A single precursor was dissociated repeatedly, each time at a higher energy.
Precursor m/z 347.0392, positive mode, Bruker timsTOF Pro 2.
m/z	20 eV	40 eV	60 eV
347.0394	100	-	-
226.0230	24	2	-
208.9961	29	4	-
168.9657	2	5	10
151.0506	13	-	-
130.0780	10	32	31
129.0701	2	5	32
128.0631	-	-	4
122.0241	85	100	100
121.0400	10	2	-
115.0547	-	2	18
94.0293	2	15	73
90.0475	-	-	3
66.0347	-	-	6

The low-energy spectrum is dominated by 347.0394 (C16H16BrN2O2+), the high-energy spectrum by 122.0241 (C6H4NO2+).
Adduct: [M+H]+
Fragments: 226.0230 C10H13BrN+, 208.9961 C10H10Br+, 151.0506 C7H7N2O2+, 130.0780 C10H10+, 129.0701 C10H9+, 122.0241 C6H4NO2+, 115.0547 C9H7+, 94.0293 C5H4NO+
Formula: C16H15BrN2O2
Smiles: O=C(c1cccnc1O)N1CC(Cc2ccc(Br)cc2)C1
